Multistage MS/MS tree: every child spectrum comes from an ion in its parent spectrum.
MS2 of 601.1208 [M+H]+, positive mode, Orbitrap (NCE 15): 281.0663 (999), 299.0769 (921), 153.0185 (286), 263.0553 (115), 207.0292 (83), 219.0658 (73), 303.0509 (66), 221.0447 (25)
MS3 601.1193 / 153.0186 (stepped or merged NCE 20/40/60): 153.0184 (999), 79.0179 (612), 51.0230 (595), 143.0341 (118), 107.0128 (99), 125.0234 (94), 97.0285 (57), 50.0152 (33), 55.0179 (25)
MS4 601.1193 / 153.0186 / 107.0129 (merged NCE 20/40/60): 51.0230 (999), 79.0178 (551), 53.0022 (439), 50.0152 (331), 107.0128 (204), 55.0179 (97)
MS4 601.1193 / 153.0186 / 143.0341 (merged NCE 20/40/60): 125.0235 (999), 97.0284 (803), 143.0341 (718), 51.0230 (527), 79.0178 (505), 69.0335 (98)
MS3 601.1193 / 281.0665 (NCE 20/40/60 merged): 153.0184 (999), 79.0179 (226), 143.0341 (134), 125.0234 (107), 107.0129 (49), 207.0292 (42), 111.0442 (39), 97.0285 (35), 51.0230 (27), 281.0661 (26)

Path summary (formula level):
C28H25O15+, minus C21H20O11 gives C7H5O4+, minus CH2O2 gives C6H3O2+
C28H25O15+, minus C15H12O8 gives C13H13O7+
What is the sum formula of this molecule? C28H24O15
What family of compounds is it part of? Flavonoids / Flavonoid glycosides
Biosynthesis-based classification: Shikimates and Phenylpropanoids > Flavonoids > Flavonols
Structure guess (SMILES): CC1OC(Oc2c(-c3ccc(O)c(O)c3)oc3cc(O)cc(O)c3c2=O)C(OC(=O)c2cc(O)c(O)c(O)c2)C(O)C1O
Give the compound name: 2''-O-Galloylquercitrin
